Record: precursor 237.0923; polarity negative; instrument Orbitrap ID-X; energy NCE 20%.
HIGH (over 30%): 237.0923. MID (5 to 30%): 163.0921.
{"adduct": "[M-H]-", "candidate_formulas": "C16H14O2 (+0.8 ppm), C10H20Cl2N2 (-3.3 ppm), C13H15FO3 (-4.0 ppm); 10 CHNOPSFCl formulas within 5 ppm", "formula": "C13H15FO3", "fragments": "163.0921 C11H12F-", "smiles": "O=C(O)C1(Cc2ccc(F)cc2)CCOCC1"}
